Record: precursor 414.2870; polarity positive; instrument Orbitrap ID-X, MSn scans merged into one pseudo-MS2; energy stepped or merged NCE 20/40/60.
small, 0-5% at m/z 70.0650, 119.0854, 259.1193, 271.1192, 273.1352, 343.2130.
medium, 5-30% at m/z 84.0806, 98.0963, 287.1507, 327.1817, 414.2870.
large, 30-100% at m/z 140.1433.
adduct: [M+H]+
neutral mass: 413.2791
candidate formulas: C14H37FN9O2P (+1.3 ppm), C23H35N5O2 (+1.6 ppm), C22H39NO6 (+4.8 ppm); 17 CHNOPSFCl formulas within 5 ppm
formula: C23H35N5O2
diagnostic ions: 70.0650 = pyrrolinium (proline/pyrrolidine immonium)
smiles: COc1cc2nc(N3CCCC3)nc(NCCCCCN3CCCC3)c2cc1OC
